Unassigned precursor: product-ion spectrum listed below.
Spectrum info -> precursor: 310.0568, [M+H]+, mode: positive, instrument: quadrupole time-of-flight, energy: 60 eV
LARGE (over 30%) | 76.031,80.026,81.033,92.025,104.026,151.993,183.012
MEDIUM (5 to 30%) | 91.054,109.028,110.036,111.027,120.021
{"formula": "C14H15NO3S2", "smiles": "C(CNC(=O)c1ccccc1S(C)(=O)=O)c1cccs1"}
